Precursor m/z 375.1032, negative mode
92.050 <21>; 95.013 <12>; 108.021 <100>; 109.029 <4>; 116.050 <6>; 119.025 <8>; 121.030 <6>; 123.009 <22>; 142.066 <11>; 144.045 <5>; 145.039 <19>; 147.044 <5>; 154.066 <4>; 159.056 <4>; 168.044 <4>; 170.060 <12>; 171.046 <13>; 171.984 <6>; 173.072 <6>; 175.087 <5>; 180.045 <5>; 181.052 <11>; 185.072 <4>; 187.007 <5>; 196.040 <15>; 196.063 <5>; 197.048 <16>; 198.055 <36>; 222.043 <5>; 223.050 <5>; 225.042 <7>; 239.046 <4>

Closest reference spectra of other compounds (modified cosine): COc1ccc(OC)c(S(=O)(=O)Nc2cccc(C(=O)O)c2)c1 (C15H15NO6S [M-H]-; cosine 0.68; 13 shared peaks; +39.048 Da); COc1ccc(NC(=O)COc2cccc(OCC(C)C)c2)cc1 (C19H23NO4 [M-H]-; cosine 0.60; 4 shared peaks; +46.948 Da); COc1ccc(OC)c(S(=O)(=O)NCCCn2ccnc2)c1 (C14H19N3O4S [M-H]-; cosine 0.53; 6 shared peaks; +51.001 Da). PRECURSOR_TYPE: [M-H]-. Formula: C18H20N2O5S. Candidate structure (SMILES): C=CCNC(=O)c1ccccc1NS(=O)(=O)c1cc(OC)ccc1OC. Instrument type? Bruker timsTOF Pro 2. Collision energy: 60 eV. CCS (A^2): 182.0.
